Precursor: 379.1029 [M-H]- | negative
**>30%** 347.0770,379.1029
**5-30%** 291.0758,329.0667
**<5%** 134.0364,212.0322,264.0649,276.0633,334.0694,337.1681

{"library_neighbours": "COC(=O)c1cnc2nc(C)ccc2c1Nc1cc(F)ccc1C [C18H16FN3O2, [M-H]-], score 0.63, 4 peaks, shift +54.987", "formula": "C17H15F3N4O3", "neutral_losses": "CH4O (methanol) to 347.0770", "smiles": "COCC(NC(=O)c1ccc2n[nH]c(=O)n2c1)c1cccc(C(F)(F)F)c1", "instrument": "Bruker timsTOF Pro 2", "collision_energy": "20 eV", "ccs": "188.8"}
